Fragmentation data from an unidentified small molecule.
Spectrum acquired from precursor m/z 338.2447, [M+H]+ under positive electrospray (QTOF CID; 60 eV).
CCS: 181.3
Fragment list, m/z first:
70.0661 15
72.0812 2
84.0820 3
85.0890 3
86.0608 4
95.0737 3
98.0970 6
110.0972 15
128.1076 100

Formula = C18H31N3O3
Smiles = C1CCCN1C(=O)C1CCN(C(=O)CN2CC(C)OCC2C)CC1
